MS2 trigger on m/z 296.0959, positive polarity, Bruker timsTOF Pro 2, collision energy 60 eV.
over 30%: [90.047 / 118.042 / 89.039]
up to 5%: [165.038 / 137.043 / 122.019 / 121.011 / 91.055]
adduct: [M+H]+
formula: C14H17NO4S
smiles: c1cc(C(=O)N2CCOC(C(=O)O)C2)ccc1CSC
